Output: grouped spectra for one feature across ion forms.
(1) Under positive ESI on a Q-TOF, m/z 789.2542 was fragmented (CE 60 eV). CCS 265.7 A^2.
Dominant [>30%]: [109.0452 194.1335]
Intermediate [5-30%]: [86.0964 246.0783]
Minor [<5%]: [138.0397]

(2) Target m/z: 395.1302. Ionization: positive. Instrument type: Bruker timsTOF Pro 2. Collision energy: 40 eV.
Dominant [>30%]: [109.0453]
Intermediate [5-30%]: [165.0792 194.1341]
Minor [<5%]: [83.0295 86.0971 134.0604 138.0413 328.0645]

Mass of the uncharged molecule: 394.1235 from 789.2542 as [2M+H]+, 394.1229 from 395.1302 as [M+H]+.
{"formula": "C16H19FN6O3S", "fragments": "from the [M+H]+ precursor, 109.0453 C7H6F+", "smiles": "CC(C)CC(NS(=O)(=O)Cc1ccccc1F)c1nc(-c2nnc[nH]2)no1"}
